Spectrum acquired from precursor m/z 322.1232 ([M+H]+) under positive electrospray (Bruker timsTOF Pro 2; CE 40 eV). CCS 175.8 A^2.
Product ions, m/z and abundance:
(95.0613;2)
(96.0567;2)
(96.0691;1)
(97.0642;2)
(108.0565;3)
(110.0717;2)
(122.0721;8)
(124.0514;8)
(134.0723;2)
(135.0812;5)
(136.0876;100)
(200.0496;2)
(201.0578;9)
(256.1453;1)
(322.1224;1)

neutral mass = 321.1147
fragments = 136.0876 C7H10N3+, 124.0514 C5H6N3O+, 122.0721 C6H8N3+
formula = C15H19N3O3S
smiles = Cc1ccc(C)c(OCc2nnc3n2CCS(=O)(=O)CC3)c1
